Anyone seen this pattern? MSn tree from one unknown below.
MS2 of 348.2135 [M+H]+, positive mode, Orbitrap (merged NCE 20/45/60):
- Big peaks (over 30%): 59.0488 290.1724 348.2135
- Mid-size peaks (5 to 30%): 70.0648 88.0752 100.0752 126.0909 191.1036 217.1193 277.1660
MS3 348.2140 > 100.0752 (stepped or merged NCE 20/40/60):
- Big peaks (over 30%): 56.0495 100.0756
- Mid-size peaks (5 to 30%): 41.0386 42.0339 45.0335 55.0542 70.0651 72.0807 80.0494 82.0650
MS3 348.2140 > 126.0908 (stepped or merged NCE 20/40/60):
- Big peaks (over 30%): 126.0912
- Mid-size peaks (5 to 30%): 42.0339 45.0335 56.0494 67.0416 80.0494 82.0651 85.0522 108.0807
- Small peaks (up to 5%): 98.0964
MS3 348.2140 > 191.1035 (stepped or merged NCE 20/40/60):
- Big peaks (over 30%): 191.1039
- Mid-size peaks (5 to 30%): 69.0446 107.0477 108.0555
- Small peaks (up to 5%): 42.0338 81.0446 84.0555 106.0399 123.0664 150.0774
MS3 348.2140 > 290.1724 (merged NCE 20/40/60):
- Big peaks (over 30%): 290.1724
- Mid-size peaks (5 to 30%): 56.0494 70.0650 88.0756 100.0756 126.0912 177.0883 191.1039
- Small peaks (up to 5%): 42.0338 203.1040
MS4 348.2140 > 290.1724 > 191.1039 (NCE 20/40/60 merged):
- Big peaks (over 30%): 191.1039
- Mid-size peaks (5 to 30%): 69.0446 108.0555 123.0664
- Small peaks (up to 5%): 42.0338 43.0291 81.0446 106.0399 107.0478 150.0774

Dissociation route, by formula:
C16H26N7O2+ -(C11H16N6O)-> C5H10NO+
C16H26N7O2+ -(C9H14N6O)-> C7H12NO+
C16H26N7O2+ -(C8H15NO2)-> C8H11N6+
C16H26N7O2+ -(C3H6O)-> C13H20N7O+ -(C5H9NO)-> C8H11N6+
Top-ranked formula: C16H25N7O2
Structure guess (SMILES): COCCn1c(-c2ccnn2C)nnc1N1CCN2CCOCC2C1
